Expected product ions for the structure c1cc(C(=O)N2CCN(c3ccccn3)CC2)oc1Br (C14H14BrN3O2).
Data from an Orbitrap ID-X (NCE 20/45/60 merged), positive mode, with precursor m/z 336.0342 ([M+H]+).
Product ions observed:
96.0440 2
116.9331 5
121.0758 20
147.0916 3
148.0868 3
172.9231 100
190.0975 8
215.9656 28
241.9810 2
292.9924 3
336.0342 55
